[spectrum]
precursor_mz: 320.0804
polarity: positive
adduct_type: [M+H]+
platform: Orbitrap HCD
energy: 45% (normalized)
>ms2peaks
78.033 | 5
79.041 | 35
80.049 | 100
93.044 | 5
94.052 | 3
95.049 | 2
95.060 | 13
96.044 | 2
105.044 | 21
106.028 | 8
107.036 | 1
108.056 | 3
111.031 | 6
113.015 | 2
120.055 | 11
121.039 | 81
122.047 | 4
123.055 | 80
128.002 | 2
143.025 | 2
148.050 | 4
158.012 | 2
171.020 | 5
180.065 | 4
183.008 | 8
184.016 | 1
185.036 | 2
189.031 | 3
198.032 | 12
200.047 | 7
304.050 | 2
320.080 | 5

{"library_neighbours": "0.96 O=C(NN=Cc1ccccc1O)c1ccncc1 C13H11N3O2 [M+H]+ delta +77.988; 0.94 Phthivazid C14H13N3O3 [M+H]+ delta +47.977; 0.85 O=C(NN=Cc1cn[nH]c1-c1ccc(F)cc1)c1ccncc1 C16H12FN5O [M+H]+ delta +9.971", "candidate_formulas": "C15H14ClN3O3 (+2.4 ppm), C13H10F5N3O (-4.0 ppm), C8H16F2N3O6P (-4.2 ppm); 30 CHNOPSFCl formulas within 5 ppm", "formula": "C15H14ClN3O3", "precursor_ion": "C15H15ClN3O3+", "groups": "amide; methoxy; benzene ring; pyridine; aryl chloride", "smiles": "COc1cc(Cl)c(C=NNC(=O)c2ccncc2)cc1OC"}
